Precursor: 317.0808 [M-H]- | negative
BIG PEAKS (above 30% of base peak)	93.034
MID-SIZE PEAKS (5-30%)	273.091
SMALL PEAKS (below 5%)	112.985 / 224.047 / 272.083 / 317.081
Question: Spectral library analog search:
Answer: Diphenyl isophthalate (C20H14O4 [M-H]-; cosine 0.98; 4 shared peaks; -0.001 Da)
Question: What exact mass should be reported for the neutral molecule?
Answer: 318.0892
Question: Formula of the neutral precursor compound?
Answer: C20H14O4
Question: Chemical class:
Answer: Organoheterocyclic compounds > Benzofurans > Benzofuranones
Question: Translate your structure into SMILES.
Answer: c1cccc2c1C(c1ccc(O)cc1)(c1ccc(O)cc1)OC2=O
Question: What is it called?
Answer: phenolphthalein
Question: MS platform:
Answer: Orbitrap ID-X
Question: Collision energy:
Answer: NCE 20%
